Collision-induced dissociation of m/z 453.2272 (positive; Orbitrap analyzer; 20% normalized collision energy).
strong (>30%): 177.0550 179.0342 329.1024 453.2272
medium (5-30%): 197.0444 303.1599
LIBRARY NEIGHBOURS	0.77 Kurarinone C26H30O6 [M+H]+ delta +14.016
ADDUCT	[M+H]+
FORMULA	C27H32O6
FRAGMENTS	329.1024 C18H17O6+, 179.0342 C9H7O4+, 177.0550 C10H9O3+
CLASS	Phenylpropanoids and polyketides > Flavonoids > Flavans
GROUPS	ketone, phenol, methoxy, benzene ring, prenyl
NAME	(2S)-2'-methoxykurarinone
SMILES	C(c1c(O)cc(OC)c2c1OC(c1ccc(O)cc1OC)CC2=O)C(CC=C(C)C)C(=C)C
MAIN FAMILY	Fabaceae
